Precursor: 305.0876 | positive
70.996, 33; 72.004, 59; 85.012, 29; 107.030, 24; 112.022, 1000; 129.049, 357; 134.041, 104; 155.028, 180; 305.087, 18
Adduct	[M+H]+
Formula	C14H13FN4OS
Smiles	Cc1csc(CNC(=O)NCc2ccc(C#N)cc2F)n1
Instrument	Bruker timsTOF Pro 2
Collision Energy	20/40/60 eV combined
Ccs	173.0
